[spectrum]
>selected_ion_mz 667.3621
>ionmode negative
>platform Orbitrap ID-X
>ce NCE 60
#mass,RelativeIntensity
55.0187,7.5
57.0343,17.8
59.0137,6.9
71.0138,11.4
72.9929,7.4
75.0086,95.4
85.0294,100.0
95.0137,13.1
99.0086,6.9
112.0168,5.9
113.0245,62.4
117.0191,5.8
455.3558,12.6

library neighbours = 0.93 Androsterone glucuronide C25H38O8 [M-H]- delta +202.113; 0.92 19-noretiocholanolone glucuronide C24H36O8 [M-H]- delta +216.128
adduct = [M+Cl]-
formula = C36H56O9
diagnostic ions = 113.0245 = hexuronic-acid or hexose ring fragment, 59.0137 = acetate or sugar cross-ring ion
np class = Terpenoids; Triterpenoids
smiles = C1CC2C(C)(C)C(OC3OC(C(=O)O)C(O)C(O)C3O)CCC2(C)C2CC=C3C4CC(C)(C)CCC4(C(=O)O)CCC3(C)C12C
name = Calenduloside E
